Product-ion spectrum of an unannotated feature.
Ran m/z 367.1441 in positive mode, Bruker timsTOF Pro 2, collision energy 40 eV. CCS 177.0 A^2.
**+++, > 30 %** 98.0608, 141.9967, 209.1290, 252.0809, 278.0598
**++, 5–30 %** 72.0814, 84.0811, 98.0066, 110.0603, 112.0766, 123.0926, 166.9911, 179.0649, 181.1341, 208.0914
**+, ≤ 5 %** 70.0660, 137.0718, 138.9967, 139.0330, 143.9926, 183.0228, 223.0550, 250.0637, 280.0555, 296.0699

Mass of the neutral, [M+H]+ basis: 367.1441 - 1.0073 = 366.1368 Da
How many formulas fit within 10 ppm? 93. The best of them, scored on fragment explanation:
C15H20FN6O2P -0.3 ppm, 79%
C16H22N4O4S +1.8 ppm, 99%
C15H24ClFN2O5 +2.9 ppm, 79%
C11H23ClN8O2S +4.1 ppm, 98%
Chosen: C16H22N4O4S. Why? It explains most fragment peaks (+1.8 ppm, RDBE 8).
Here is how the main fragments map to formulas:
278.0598 C12H12N3O3S+, loss of C4H11NO
252.0809 C11H14N3O2S+, loss of C5H9NO2
209.1290 C11H17N2O2+, loss of C5H6N2O2S
141.9967 C5H4NO2S+, loss of C11H19N3O2
98.0608 C5H8NO+, loss of C11H15N3O3S
Structural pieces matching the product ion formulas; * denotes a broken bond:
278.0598 *C(=O)c1csc(CNC(=O)C2CCCN(C(*)=O)C2)n1
209.1290 *C(=O)C1CCCN(C(=O)N2CCCC2)C1
141.9967 *Cc1nc(C(=O)O)cs1
98.0608 *C(=O)N1CCCC1
All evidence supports C16H22N4O4S with the connectivity O=C(O)c1csc(CNC(=O)C2CCCN(C(=O)N3CCCC3)C2)n1.
